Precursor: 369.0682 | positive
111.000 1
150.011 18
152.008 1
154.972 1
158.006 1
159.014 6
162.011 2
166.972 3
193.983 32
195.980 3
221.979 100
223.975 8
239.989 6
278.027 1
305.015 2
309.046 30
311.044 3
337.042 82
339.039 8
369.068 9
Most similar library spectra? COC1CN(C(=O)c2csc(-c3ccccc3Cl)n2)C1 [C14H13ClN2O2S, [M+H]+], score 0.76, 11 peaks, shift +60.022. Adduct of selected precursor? [M+H]+. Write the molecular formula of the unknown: C16H17ClN2O4S. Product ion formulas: 337.042 C15H14ClN2O3S+, 309.046 C14H14ClN2O2S+, 221.979 C10H5ClNOS+, 193.983 C9H5ClNS+, 159.014 C9H5NS+. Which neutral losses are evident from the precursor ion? CH4O (methanol) to 337.042. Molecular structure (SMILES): C(=O)(CN(CCOC)C(=O)c1csc(-c2ccc(Cl)cc2)n1)OC. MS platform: Bruker timsTOF Pro 2. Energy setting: 20/40/60 eV combined. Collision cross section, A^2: 181.6.
